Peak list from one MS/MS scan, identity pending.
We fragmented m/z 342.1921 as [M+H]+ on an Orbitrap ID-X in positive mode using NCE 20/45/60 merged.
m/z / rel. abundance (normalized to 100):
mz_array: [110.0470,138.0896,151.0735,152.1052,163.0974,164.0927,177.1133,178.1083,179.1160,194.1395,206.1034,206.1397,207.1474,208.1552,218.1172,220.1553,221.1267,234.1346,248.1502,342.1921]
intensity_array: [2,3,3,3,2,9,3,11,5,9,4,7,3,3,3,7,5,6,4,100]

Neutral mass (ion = [M+H]+): 342.1921 - 1.0073 = 341.1848 Da.
Got 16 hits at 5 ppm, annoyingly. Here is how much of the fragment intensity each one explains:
C18H23N5O2 -1.0 ppm, 100%
C9H25FN9O2P -1.4 ppm, 66%
C13H24ClN9 +1.5 ppm, 90%
C15H24FN5O3 -4.4 ppm, 100%
Tied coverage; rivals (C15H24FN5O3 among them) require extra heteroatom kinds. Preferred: C18H23N5O2, -1.0 ppm, RDBE 10.
What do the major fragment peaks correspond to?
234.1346 C11H16N5O+, loss of C7H8O
221.1267 C10H15N5O+, loss of C8H9O
220.1553 C11H18N5+, loss of C7H6O2
206.1397 C10H16N5+, loss of C8H8O2
194.1395 C9H16N5+, loss of C9H8O2
178.1083 C8H12N5+, loss of C10H12O2
164.0927 C7H10N5+, loss of C11H14O2
Suggested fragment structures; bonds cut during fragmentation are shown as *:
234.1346 *C(=O)Nc1cnc(N2CCCC2)nc1N(C)C
206.1397 *Nc1cnc(N2CCCC2)nc1N(C)C
Result: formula C18H23N5O2, SMILES CN(C)c1nc(N2CCCC2)ncc1NC(=O)COc1ccccc1
Caveat: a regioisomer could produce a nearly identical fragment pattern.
